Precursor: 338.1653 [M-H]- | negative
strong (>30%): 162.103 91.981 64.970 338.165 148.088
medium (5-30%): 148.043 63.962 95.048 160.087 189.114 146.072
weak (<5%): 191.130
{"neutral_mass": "339.1729", "candidate_formulas": "C13H27FN3O4P (+0.8 ppm), C15H25N5O2S (-0.9 ppm), C17H26ClN3O2 (+3.6 ppm); 14 CHNOPSFCl formulas within 5 ppm", "formula": "C15H25N5O2S", "fragments": "162.103 C9H12N3-; 91.981 CH2NO2S-; 64.970 HO2S-", "smiles": "Cc1nc(C2CN(S(=O)(=O)N3CCCCC3)CC2C2CC2)n[nH]1", "instrument": "Orbitrap ID-X", "collision_energy": "NCE 45"}
